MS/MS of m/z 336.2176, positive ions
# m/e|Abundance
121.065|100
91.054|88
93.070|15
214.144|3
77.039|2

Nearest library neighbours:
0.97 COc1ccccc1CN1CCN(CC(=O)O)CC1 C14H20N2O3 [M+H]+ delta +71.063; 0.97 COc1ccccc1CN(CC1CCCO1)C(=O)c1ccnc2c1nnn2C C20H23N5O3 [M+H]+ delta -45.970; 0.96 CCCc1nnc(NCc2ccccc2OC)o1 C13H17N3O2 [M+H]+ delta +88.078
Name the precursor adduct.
[M+H]+
Which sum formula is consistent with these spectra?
C19H29NO4
Precursor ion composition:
C19H30NO4+
Peak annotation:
121.065 C8H9O+; 93.070 C7H9+; 91.054 C7H7+
RDBE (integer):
6
Key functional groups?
alcohol; methoxy; tertiary amine; benzene ring; morpholine
Deduced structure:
COc1ccccc1COCC(O)CN1CCOC2CCCCC21
MS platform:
Bruker timsTOF Pro 2
Which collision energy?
40 eV
CCS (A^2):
172.6
